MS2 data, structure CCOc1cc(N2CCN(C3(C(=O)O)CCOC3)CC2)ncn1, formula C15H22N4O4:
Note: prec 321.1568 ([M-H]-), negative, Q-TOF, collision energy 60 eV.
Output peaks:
strong (>30%): 122.0358 82.0650 110.0346 120.0204 109.0273
medium (5-30%): 136.0520 134.0361 138.0669 124.0536 107.0239 94.0155 152.0841 109.0404 164.0839 148.0506 147.0457 95.0251 117.0458 137.0727
